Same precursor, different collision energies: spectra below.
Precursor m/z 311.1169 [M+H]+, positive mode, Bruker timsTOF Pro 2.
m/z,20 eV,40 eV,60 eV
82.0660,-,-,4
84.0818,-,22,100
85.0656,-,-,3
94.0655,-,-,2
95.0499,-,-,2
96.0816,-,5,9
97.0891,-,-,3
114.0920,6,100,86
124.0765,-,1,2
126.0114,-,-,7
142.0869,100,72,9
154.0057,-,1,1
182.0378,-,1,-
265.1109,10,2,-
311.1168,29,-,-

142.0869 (C7H12NO2+) is most intense at low collision energy but is overtaken by 84.0818 (C5H10N+) at high collision energy.
fragments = 142.0869 C7H12NO2+; 114.0920 C6H12NO+; 84.0818 C5H10N+
formula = C15H19ClN2O3
smiles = c1(NC(=O)CCN2CCCC2(C)C(=O)O)ccc(Cl)cc1
name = 1-{2-[(4-chlorophenyl)carbamoyl]ethyl}-2-methylpyrrolidine-2-carboxylic acid
